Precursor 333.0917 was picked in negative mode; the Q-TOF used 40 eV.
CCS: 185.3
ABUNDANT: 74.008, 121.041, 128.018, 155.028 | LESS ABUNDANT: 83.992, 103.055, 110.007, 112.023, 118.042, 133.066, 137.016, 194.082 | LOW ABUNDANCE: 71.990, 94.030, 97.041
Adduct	[M-H]-
Neutral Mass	334.0987
Fragments	194.082 C10H12NO3-, 155.028 C6H7N2OS-, 133.066 C9H9O-, 112.023 C5H6NS-, 103.055 C8H7-
Formula	C16H18N2O4S
Rdbe	9
Smiles	COc1ccc(C(CC(=O)O)NC(=O)CCc2nccs2)cc1
